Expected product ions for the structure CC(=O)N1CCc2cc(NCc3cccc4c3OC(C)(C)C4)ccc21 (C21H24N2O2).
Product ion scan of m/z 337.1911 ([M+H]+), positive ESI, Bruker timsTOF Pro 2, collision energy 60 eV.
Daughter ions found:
77.0394 30 C6H5+
79.0551 30 C6H7+
91.0550 999 C7H7+
103.0547 30 C8H7+
105.0704 230 C8H9+
117.0704 30 C9H9+
119.0496 850 C8H7O+
120.0813 29 C8H10N+
128.0627 63 C10H8+
132.0691 44 C8H8N2+
133.0674 69
133.1018 39 C10H13+
143.0862 28 C11H11+
146.0749 42 C10H10O+
147.0921 285 C9H11N2+
161.0965 208 C11H13O+
Collision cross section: 188.9
